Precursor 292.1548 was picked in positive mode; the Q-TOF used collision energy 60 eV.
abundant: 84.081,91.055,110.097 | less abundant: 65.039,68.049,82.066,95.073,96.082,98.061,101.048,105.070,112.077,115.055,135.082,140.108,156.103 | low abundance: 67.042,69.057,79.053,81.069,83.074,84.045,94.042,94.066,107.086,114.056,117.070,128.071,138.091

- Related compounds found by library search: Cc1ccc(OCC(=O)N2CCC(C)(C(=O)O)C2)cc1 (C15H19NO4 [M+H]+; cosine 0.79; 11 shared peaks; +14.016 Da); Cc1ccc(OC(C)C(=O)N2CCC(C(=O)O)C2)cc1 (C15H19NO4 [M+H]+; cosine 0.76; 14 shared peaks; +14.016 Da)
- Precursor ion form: [M+H]+
- Exact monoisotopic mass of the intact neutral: 291.1471
- Identify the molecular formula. C16H21NO4
- Assigned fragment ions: 156.103 C8H14NO2+; 115.055 C9H7+; 110.097 C7H12N+; 96.082 C6H10N+; 91.055 C7H7+; 84.081 C5H10N+; 82.066 C5H8N+; 65.039 C5H5+
- Proposed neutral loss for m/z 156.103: C8H8O2
- Any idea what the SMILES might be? C(C)(Oc1cccc(C)c1)C(=O)N1CCC(C)(C(=O)O)C1
